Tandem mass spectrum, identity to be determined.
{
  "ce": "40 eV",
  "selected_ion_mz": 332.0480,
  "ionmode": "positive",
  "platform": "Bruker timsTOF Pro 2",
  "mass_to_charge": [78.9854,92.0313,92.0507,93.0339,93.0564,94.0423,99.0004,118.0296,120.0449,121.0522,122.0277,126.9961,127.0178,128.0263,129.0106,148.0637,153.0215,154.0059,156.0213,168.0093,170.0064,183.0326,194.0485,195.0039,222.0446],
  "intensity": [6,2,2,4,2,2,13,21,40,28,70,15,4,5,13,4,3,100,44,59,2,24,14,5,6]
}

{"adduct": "[M+H]+", "precursor_ion": "C12H15ClN3O4S+", "formula": "C12H14ClN3O4S", "rdbe": "7", "groups": "methoxy; sulfonamide; benzene ring; aryl chloride", "smiles": "c1(OC)c(Cl)cccc1-c1noc(C(C)NS(C)(=O)=O)n1"}
